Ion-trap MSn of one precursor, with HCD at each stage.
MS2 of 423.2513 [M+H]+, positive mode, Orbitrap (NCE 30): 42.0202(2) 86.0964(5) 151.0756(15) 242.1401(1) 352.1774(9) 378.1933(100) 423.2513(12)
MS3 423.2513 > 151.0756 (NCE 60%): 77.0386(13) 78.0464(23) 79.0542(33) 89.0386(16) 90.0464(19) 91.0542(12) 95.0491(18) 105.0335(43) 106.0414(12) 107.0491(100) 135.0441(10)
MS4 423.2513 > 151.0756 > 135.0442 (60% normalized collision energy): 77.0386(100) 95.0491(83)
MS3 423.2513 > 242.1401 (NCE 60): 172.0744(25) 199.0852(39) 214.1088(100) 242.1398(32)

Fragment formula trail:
C23H31N6O2+ -(C14H20N6)-> C9H11O2+ -(CH4)-> C8H7O2+
C23H31N6O2+ -(C10H15NO2)-> C13H16N5+
1. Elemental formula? C23H30N6O2
2. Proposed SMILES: n12cnc3c(c(C)c(C)n3CCCN(C)C)c1nc(Cc1ccc(OC)c(OC)c1)n2
